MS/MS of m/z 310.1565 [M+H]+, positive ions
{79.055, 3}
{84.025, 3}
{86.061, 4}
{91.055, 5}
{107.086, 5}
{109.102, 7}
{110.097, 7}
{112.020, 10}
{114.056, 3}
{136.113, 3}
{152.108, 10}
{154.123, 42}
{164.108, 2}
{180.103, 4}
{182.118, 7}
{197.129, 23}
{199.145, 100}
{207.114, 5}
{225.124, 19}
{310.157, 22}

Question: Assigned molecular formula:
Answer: C15H20FN3O3
Question: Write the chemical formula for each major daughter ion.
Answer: 225.124 C11H17N2O3+, 199.145 C10H19N2O2+, 154.123 C9H16NO+, 152.108 C9H14NO+, 112.020 C5H3FNO+, 110.097 C7H12N+, 109.102 C8H13+, 86.061 C4H8NO+
Question: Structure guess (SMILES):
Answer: NC(=O)C1CCC(C2CCN(C(=O)c3cc(F)c[nH]3)CC2)O1
Question: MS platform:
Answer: Bruker timsTOF Pro 2
Question: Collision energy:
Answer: stepped 20/40/60 eV
Question: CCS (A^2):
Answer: 165.3
